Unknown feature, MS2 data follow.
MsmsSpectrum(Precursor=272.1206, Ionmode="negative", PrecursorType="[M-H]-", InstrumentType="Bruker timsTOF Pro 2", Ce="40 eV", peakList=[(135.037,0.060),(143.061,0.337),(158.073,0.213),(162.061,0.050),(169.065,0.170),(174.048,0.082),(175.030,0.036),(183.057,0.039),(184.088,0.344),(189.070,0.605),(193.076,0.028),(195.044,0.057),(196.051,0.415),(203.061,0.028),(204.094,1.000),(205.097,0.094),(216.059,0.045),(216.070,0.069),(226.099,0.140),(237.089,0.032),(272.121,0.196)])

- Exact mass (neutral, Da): 273.1277
- Formula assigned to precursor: C15H15FN3O-
- Assign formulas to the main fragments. 226.099 C13H12N3O-, 216.070 C12H9FN2O-, 204.094 C11H11FN3-, 196.051 C11H6N3O-, 184.088 C11H10N3-
- What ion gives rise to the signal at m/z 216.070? C12H9FN2O-
- Lost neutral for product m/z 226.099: C2H3F
- Assigned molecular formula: C15H16FN3O
- Rings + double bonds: 9
- Functional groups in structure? amide, benzene ring, pyrazole, aryl fluoride
- Structure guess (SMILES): Cc1cc(C)n(-c2ccc(NC(=O)C3CC3)cc2F)n1
